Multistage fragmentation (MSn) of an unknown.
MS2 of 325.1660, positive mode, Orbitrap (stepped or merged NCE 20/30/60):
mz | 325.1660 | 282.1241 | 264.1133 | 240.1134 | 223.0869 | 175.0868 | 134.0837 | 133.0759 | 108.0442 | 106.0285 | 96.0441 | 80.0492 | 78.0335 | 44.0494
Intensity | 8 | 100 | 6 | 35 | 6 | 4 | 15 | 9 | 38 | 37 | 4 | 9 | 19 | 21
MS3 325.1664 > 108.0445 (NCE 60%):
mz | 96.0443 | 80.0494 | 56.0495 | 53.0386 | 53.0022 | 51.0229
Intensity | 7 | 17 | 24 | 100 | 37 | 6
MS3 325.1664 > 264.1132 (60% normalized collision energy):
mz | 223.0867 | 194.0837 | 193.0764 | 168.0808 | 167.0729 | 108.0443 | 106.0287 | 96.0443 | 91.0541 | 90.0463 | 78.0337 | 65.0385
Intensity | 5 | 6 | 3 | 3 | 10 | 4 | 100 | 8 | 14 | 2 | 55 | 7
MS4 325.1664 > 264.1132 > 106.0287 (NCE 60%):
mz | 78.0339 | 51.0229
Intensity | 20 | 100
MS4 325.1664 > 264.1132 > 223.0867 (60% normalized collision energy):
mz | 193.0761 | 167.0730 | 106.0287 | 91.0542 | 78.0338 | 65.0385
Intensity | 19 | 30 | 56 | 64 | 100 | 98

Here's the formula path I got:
C18H21N4O2+ -(C12H15N3O)-> C6H6NO+
C18H21N4O2+ -(C2H7NO)-> C16H14N3O+ -(C10H10N2)-> C6H4NO+
C18H21N4O2+ -(C2H7NO)-> C16H14N3O+ -(C2H3N)-> C14H11N2O+
Adduct	[M+H]+
Formula	C18H20N4O2
Smiles	CC(N)CC(=O)Nc1ccc2c(c1)CCN2C(=O)c1cccnc1
